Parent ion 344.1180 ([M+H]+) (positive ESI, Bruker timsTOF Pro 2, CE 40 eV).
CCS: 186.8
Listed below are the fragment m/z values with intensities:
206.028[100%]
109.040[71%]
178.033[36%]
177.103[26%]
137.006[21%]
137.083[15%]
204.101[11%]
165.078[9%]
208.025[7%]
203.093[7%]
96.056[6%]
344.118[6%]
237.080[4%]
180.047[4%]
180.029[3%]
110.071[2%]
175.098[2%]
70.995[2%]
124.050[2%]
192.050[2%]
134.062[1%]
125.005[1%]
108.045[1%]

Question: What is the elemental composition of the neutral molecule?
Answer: C16H17N5O2S
Question: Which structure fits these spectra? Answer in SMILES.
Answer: n1nc2n(c1C)CCN(C(=O)c1sc(-c3ccc(C)o3)nc1C)C2
